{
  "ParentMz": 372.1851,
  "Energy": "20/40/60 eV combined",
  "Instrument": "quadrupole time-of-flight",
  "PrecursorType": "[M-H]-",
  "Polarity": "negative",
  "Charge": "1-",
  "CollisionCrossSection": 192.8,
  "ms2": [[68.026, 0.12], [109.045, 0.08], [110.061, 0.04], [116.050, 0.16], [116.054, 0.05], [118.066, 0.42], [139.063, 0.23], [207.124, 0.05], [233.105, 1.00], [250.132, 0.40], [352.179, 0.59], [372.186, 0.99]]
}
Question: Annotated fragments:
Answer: 352.179 C19H22N5O2-; 250.132 C11H16N5O2-; 233.105 C11H13N4O2-; 139.063 C5H7N4O-; 118.066 C8H8N-
Question: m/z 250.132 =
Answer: C11H16N5O2-
Question: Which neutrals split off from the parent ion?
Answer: FH (hydrogen fluoride) to 352.179
Question: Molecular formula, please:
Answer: C19H24FN5O2
Question: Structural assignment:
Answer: CC(C(=O)N1CCC(C(=O)NCCc2ccccc2F)CC1)n1cncn1
